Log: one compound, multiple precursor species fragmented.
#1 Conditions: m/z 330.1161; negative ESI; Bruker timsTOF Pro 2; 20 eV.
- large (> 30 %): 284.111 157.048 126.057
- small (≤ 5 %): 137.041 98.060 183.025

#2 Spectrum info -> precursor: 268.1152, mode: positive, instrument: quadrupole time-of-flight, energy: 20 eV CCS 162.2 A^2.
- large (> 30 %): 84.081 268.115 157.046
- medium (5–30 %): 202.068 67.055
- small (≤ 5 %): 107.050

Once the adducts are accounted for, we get 285.1179 from 330.1161 as [M+HCOO]-, 285.1185 from 268.1152 as [M+H-H2O]+.
FORMULA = C14H17F2NO3
FRAGMENTS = from the [M+H-H2O]+ precursor, 202.068 C9H10F2NO2+, 157.046 C8H7F2O+, 84.081 C5H10N+, 67.055 C5H7+
SMILES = O=C(Cc1ccc(OC(F)F)cc1)NCC1(O)CCC1
